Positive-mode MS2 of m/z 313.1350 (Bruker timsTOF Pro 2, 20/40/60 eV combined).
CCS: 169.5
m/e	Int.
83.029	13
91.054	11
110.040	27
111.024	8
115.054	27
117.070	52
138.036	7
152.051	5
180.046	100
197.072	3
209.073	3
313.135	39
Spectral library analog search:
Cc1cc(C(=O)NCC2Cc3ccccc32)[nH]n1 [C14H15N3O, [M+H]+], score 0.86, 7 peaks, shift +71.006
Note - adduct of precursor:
[M+H-H2O]+
MONOISOTOPIC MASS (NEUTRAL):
330.1380
Formula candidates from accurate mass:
C18H19FN2O3 (+1.0 ppm), C18H22N2O2S (-5.8 ppm), C18H22ClF3 (+6.3 ppm), C16H16F2N6 (-6.6 ppm); 58 CHNOPSFCl formulas within 10 ppm
So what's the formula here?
C18H19FN2O3
Any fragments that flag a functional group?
91.054 = benzyl/tropylium
Propose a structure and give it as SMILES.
CC(=O)Nc1ccc(F)c(C(=O)NCC(O)Cc2ccccc2)c1
